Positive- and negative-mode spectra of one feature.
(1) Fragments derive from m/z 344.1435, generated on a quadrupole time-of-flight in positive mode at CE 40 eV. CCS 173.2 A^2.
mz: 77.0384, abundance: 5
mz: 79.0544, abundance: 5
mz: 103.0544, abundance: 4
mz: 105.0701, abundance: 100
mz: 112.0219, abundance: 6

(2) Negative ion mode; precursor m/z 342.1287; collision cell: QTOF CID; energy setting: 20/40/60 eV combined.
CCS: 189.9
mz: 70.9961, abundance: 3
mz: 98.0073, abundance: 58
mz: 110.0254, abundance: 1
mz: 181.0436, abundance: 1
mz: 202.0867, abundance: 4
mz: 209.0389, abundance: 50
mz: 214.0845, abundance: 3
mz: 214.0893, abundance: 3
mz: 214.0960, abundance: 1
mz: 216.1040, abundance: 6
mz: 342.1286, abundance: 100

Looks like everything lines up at 343.1362 from 344.1435 as [M+H]+; 343.1360 from 342.1287 as [M-H]- neutral.
Q: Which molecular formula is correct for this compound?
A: C18H21N3O2S
Q: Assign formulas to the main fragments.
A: from the [M-H]- precursor, 216.1040 C13H14NO2-; 209.0389 C9H9N2O2S-; 202.0867 C12H12NO2-; 98.0073 C4H4NS-
Q: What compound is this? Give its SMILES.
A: Cc1ccc(CN2CC(C(=O)NCc3nc(C)cs3)CC2=O)cc1
